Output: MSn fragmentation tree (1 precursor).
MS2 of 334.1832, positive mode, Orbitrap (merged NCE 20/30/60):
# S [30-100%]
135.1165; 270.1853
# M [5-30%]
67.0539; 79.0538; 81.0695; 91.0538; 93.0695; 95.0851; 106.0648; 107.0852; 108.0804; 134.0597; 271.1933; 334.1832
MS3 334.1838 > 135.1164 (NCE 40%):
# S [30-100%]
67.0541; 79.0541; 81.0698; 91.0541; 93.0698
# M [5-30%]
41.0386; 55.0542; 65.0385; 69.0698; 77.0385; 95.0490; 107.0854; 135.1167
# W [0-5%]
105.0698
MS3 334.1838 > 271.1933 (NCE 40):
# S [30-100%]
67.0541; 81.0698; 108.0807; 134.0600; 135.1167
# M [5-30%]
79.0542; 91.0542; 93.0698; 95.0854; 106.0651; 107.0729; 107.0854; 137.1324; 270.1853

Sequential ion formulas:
C19H28NO2S+ -(C9H13NO2S)-> C10H15+
C19H28NO2S+ -(CH3OS)-> C18H25NO+
Question: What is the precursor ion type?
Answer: [M+H]+
Question: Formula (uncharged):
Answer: C19H27NO2S
Question: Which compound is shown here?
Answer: N-[3-(methanesulfinylmethyl)phenyl]-decahydronaphthalene-2-carboxamide
Question: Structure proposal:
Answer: C[S+]([O-])Cc1cccc(NC(=O)C2CCC3CCCCC3C2)c1
